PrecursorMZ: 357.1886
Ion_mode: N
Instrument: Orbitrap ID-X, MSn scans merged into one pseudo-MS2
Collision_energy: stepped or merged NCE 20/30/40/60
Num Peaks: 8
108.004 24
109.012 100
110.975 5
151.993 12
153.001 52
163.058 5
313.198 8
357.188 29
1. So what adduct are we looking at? [M-H]-
2. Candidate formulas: C17H30F4OS (+1.5 ppm), C15H27FN6OS (+2.1 ppm), C22H30O2S (-2.2 ppm); 23 CHNOPSFCl formulas within 5 ppm
3. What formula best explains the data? C22H30O2S
4. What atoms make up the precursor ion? C22H29O2S-
5. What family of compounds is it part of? Sesquiterpenoids
6. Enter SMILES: C(C=C(C)CCC=C(C)C)CC(C)=CCSc1ccccc1C(=O)O
7. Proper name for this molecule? Salirasib
